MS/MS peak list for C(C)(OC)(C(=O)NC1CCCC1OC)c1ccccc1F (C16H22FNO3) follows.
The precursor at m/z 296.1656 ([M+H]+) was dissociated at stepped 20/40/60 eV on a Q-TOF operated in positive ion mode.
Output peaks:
Dominant | 121.0454 [C8H6F+],232.1138 [C14H15FNO+],236.1452 [C14H19FNO+],138.0719 [C8H9FN+],101.0391 [C8H5+],166.0669 [C9H9FNO+]
Intermediate | 264.1399 [C15H19FNO2+],204.1190 [C13H15FN+]
Collision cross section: 164.9
